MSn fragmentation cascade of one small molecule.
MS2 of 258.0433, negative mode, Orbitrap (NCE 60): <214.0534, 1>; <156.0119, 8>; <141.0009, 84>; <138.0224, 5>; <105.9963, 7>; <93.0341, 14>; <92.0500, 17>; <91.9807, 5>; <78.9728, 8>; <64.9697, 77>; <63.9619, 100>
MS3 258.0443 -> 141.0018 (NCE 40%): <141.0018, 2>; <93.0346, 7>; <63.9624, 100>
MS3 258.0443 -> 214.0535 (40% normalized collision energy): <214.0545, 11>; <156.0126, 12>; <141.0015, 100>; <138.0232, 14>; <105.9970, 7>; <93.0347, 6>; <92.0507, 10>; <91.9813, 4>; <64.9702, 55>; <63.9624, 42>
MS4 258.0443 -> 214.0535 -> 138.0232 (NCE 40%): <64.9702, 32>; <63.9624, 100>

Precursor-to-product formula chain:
C10H12NO5S- -(C4H7NO3)-> C6H5O2S-
C10H12NO5S- -(CO2)-> C9H12NO3S- -(C6H4)-> C3H8NO3S-
1. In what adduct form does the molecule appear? [M-H]-
2. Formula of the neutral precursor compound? C10H13NO5S
3. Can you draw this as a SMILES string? COCCNS(=O)(=O)c1ccccc1C(=O)O
